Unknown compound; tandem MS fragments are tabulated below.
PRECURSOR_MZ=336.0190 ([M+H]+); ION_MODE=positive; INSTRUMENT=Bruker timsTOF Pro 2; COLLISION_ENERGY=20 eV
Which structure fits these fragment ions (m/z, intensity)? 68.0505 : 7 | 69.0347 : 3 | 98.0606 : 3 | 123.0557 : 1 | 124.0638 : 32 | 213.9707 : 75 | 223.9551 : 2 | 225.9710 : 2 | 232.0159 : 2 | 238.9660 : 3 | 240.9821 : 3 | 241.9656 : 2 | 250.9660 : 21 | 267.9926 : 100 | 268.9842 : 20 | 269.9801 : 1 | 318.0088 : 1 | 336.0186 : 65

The [M+H]+ assignment implies a neutral mass of 336.0190 - 1.0073 = 335.0117 Da.
Taking C12H9ClF3N3OS from the 100 candidates at 10 ppm (+3.1 ppm error, RDBE 8).
Proposed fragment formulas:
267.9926 C8H6ClF3N3S+, loss of C4H4O
213.9707 C6H4ClF3NS+, loss of C6H6N2O
124.0638 C6H8N2O+, loss of C6H2ClF3NS
Fragmentation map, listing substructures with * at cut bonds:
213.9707 *Sc1ncc(C(F)(F)F)cc1Cl
124.0638 *Cc1noc(C2CC2)n1
Output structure FC(F)(F)c1cnc(SCc2noc(C3CC3)n2)c(Cl)c1, formula C12H9ClF3N3OS.
